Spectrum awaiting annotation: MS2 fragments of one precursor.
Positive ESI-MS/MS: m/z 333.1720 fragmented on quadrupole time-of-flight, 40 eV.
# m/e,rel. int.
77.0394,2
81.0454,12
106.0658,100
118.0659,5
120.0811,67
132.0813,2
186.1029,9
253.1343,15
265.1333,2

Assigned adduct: [M+H]+. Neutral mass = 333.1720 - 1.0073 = 332.1647 Da.
Accurate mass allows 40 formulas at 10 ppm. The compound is C20H20N4O (+3.0 ppm, 13 rings plus double bonds).
The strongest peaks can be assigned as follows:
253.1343 C16H17N2O+, loss of C4H4N2
186.1029 C11H12N3+, loss of C9H9NO
120.0811 C8H10N+, loss of C12H11N3O
118.0659 C8H8N+, loss of C12H13N3O
106.0658 C7H8N+, loss of C13H13N3O
81.0454 C4H5N2+, loss of C16H16N2O
What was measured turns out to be O=C(Cc1ccc(NCc2ncc[nH]2)cc1)N1CCc2ccccc21, i.e. C20H20N4O.
